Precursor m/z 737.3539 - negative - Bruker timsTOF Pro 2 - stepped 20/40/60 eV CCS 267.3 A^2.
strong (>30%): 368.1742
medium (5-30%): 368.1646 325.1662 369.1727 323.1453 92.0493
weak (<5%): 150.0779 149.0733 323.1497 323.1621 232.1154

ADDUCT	[2M-H]-
NEUTRAL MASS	369.1801
FORMULA	C19H23N5O3
FRAGMENTS	368.1742 C19H22N5O3-, 149.0733 C8H9N2O-, 92.0493 C6H6N-
SMILES	NC(=O)c1cc(NC(=O)C2CCCN(CC(=O)Nc3ccccc3)C2)c[nH]1
NAME	N-(5-carbamoyl-1H-pyrrol-3-yl)-1-[(phenylcarbamoyl)methyl]piperidine-3-carboxamide
